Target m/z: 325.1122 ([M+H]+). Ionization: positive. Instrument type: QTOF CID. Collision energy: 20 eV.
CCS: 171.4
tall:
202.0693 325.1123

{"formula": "C17H16N4OS", "precursor_ion": "C17H17N4OS+", "rdbe": "12", "groups": "amide; benzene ring; thiazole", "smiles": "O=C(NCc1csc(CCc2ccccc2)n1)c1cnccn1"}
